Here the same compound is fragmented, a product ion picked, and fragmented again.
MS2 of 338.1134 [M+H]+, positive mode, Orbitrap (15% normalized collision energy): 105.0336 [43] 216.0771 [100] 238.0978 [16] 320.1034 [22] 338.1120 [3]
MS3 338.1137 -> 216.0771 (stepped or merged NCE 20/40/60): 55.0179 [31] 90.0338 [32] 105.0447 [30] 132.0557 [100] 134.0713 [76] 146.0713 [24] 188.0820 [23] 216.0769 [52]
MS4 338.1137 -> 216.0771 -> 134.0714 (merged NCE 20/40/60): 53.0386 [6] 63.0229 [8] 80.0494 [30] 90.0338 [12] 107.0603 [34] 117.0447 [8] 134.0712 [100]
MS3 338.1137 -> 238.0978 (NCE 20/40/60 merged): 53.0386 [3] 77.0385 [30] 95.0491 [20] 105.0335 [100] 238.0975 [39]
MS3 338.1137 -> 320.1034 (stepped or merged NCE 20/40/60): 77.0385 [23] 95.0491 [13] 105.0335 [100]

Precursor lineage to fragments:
C18H16N3O4+ -(C7H6O2)-> C11H10N3O2+ -(C4H2O2)-> C7H8N3+
C18H16N3O4+ -(C4H4O3)-> C14H12N3O+
C18H16N3O4+ -(H2O)-> C18H14N3O3+
Give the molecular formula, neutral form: C18H15N3O4. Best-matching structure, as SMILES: O=C(O)CCC(=O)Nc1ccc2c(cnn2C(=O)c2ccccc2)c1.
